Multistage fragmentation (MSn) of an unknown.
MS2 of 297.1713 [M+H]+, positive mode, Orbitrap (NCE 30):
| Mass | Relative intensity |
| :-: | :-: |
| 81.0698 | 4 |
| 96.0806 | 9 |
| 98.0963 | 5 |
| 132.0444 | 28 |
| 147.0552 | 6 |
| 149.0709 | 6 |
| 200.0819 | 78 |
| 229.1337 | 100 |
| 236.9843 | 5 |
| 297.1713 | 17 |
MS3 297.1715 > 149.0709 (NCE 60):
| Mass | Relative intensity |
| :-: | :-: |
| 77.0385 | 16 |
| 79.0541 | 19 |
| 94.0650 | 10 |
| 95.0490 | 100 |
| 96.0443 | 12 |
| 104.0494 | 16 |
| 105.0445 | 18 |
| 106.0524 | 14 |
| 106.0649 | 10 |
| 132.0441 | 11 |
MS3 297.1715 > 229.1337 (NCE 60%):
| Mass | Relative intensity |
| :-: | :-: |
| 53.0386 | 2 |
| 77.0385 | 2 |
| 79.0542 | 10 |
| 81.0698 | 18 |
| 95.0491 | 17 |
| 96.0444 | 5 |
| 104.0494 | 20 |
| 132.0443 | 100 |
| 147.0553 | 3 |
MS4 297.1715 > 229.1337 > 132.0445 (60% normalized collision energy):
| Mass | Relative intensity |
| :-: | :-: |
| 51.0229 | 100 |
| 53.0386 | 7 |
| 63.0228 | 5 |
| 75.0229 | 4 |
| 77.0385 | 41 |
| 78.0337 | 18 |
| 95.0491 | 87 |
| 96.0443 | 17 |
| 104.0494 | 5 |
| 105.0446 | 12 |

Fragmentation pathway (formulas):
C17H21N4O+ -(C9H12N2)-> C8H9N2O+
C17H21N4O+ -(C3H4N2)-> C14H17N2O+ -(C6H11N)-> C8H6NO+
What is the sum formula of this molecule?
C17H20N4O
SMILES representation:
O=C(Nc1cccc(Cn2ccnc2)c1)N1C2CCC1CC2
